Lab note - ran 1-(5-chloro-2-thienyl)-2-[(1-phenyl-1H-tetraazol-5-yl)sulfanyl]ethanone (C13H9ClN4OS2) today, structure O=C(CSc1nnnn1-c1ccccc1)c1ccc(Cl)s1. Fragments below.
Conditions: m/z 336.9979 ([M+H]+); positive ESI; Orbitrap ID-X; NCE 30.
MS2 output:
"44.979","0.33" [CHS+]  "105.069","0.10"  "117.044","0.23"  "118.971","0.10" [C4H4ClS+]  "119.060","0.38"  "130.971","0.43" [C5H4ClS+]  "144.951","0.33" [C5H2ClOS+]  "145.076","0.11"  "148.928","0.78"  "149.017","0.09"  "150.024","0.24"  "158.967","0.19" [C6H4ClOS+]  "162.944","1.00" [C5H4ClS2+]  "163.033","0.43"  "190.939","0.33" [C6H4ClOS2+]  "219.999","0.20"  "293.981","0.10"
